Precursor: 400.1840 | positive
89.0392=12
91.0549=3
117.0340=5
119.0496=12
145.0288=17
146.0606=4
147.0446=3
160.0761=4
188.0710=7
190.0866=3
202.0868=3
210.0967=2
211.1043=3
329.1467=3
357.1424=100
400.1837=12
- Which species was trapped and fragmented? [M+H]+
- Elemental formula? C22H23F2N3O2
- Which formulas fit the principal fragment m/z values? 357.1424 C20H19F2N2O2+, 329.1467 C19H19F2N2O+, 188.0710 C11H10NO2+, 160.0761 C10H10NO+, 146.0606 C9H8NO+, 145.0288 C9H5O2+, 119.0496 C8H7O+, 117.0340 C8H5O+
- Output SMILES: CN1CC(C(=O)N2CCCN(c3ccc(F)c(F)c3)CC2)c2ccccc2C1=O
- Instrument: Bruker timsTOF Pro 2
- Collision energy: stepped 20/40/60 eV
- Collision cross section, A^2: 184.6
